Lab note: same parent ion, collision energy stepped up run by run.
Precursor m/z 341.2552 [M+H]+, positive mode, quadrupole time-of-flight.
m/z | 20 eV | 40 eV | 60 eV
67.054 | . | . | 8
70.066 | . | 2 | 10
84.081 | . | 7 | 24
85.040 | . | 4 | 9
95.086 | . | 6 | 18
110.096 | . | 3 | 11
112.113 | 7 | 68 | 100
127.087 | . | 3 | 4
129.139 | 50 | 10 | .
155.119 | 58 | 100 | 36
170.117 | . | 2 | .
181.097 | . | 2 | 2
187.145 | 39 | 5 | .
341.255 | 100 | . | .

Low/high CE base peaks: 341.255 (C17H33N4O3+) / 112.113 (C7H14N+).
Which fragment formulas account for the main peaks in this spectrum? 187.145 C9H19N2O2+, 155.119 C8H15N2O+, 129.139 C7H17N2+, 112.113 C7H14N+, 110.096 C7H12N+, 95.086 C7H11+, 84.081 C5H10N+, 70.066 C4H8N+
From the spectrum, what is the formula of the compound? C17H32N4O3
Top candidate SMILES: COCCC(=O)N1CCC(NC(=O)NCC2CCCCCN2)CC1
